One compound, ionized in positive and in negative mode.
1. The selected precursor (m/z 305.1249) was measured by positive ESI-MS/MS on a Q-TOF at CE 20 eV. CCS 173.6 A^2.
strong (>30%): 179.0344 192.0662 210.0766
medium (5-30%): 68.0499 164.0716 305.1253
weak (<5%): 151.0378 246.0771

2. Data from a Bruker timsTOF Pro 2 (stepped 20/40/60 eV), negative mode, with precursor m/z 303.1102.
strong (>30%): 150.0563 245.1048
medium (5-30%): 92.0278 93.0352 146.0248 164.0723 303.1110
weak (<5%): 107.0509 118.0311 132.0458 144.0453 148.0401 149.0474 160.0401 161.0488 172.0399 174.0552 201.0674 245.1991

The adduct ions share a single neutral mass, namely 304.1176 from 305.1249 as [M+H]+, 304.1175 from 303.1102 as [M-H]-.
Formula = C14H16N4O4
Fragments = from the [M+H]+ precursor, 210.0766 C10H12NO4+, 192.0662 C10H10NO3+, 179.0344 C9H7O4+, 164.0716 C9H10NO2+
Smiles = CN(Cc1cn(C)nn1)C(=O)c1cccc(OCC(=O)O)c1
